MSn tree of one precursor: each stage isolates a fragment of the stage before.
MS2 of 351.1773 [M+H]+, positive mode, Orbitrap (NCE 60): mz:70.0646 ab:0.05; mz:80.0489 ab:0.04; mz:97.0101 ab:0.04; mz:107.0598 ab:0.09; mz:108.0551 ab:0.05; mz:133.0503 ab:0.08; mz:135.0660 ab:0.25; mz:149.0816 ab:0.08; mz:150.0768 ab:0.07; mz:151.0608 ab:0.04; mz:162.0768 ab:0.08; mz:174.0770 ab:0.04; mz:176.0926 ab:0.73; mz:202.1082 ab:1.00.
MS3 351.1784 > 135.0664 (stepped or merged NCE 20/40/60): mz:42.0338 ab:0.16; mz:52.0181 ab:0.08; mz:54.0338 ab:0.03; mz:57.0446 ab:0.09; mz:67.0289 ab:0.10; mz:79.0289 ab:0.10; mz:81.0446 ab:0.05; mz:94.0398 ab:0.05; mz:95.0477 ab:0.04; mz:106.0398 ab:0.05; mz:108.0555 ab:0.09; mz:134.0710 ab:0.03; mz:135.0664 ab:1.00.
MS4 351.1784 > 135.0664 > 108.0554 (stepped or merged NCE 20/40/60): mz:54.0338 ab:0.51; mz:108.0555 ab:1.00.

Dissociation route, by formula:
C16H19N10+ -(C10H12N6)-> C6H7N4+ -(CHN)-> C5H6N3+
{"formula": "C16H18N10", "smiles": "c12ncn(C)c1ncnc2N1CCN(c2ccc3nnc(C)n3n2)CC1", "name": "9-methyl-6-(4-{3-methyl-[1,2,4]triazolo[4,3-b]pyridazin-6-yl}piperazin-1-yl)-9H-purine"}
